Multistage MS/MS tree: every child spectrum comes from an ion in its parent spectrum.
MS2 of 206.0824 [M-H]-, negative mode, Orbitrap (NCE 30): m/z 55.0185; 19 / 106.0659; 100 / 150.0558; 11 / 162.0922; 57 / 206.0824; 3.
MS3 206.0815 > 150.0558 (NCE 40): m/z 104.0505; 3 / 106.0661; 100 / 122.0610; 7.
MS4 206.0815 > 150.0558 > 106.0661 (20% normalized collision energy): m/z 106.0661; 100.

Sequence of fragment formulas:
C11H12NO3- -(C3H4O)-> C8H8NO2- -(CO2)-> C7H8N-
1. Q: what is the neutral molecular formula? C11H13NO3
2. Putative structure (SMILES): CCC(=O)Nc1ccc(C)cc1C(=O)O
